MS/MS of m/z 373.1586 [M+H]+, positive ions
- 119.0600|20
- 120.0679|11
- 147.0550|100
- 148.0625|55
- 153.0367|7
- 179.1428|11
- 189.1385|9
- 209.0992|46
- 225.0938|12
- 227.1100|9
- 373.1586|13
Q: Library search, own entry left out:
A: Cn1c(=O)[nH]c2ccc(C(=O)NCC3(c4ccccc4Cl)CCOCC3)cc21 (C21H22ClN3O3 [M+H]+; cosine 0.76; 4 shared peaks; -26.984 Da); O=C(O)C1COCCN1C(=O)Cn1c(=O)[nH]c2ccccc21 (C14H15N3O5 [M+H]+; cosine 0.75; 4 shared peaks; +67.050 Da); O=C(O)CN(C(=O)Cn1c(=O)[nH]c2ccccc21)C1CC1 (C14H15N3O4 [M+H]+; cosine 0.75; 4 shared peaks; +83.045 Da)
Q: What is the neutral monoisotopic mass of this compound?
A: 372.1508
Q: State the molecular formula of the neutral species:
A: C20H24N2O3S
Q: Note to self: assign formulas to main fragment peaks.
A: 227.1100 C12H19O2S+, 225.0938 C12H17O2S+, 209.0992 C12H17OS+, 153.0367 C8H9OS+, 148.0625 C8H8N2O+, 147.0550 C8H7N2O+, 120.0679 C7H8N2+, 119.0600 C7H7N2+
Q: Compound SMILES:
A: C1(=O)CN(S(=O)(=O)c2c(C)cc(C(C)(C)C)cc2C)c2ccccc2N1
Q: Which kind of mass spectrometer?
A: Orbitrap ID-X
Q: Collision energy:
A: NCE 15
